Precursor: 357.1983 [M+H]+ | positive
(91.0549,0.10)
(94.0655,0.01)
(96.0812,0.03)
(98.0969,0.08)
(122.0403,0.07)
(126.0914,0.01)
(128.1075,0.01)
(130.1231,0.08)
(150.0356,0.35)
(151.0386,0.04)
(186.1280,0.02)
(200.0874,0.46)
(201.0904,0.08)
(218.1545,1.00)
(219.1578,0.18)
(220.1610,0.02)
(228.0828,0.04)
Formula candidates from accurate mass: C21H25FN2O2 (+2.9 ppm), C18H29FN2O2S (-6.6 ppm), C14H30FN2O5P (+9.5 ppm); 47 CHNOPSFCl formulas within 10 ppm
Best-fit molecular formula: C21H25FN2O2
Precursor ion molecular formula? C21H26FN2O2+
Structural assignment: COCC1CCN(C(C(=O)Nc2ccc(F)cc2)c2ccccc2)CC1
Which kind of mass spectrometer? Bruker timsTOF Pro 2
CE: 40 eV
CCS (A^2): 190.0
